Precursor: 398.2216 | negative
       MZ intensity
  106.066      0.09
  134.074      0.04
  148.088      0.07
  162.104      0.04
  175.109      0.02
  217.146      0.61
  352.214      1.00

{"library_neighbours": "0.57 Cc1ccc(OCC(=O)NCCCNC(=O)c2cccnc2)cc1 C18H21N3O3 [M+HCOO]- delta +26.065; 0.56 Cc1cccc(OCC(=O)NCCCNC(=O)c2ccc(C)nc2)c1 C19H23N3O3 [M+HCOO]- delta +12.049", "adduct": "[M+HCOO]-", "formula": "C20H27N5O", "smiles": "CC(C(=O)N(C)c1ccccc1)N1CCC(c2n[nH]c(C3CC3)n2)CC1", "instrument": "Bruker timsTOF Pro 2", "collision_energy": "stepped 20/40/60 eV", "ccs": "283.3"}
